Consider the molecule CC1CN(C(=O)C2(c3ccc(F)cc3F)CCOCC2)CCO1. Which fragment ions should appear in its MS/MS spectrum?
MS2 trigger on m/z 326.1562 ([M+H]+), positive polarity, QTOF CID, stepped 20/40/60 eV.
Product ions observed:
strong (>30%): 127.0359 [C7H5F2+] 197.0780 [C11H11F2O+]
medium (5-30%): 139.0360 [C8H5F2+] 141.0513 [C8H7F2+] 153.0515 [C9H7F2+] 164.0441 [C10H6F2+] 167.0674 [C10H9F2+] 326.1570 [C17H22F2NO3+]
Collision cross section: 164.4
